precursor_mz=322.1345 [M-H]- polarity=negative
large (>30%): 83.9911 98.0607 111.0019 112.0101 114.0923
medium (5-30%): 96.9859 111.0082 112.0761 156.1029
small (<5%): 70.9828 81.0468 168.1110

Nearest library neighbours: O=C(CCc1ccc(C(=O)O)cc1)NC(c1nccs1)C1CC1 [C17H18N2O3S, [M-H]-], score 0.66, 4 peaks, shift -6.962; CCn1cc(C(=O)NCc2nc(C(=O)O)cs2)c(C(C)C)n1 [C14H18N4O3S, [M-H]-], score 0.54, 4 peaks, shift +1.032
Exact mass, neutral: 323.1416
What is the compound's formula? C14H21N5O2S
Precursor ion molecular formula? C14H20N5O2S-
Write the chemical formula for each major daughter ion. 156.1029 C8H14NO2-, 114.0923 C6H12NO-, 112.0761 C6H10NO-, 98.0607 C5H8NO-, 81.0468 C4H5N2-
What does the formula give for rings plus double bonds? 7
Top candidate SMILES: Cc1cn2nc(NCCC(=O)N3CC(C)OC(C)C3)sc2n1
Instrument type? Bruker timsTOF Pro 2
CE: 60 eV
Collision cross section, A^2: 177.4
